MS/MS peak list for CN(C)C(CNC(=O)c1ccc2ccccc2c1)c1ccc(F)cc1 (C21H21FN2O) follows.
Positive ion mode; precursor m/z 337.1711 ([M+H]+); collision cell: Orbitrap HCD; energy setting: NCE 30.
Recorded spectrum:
tall (> 30 %)	155.049
medium (5–30 %)	100.112, 292.114
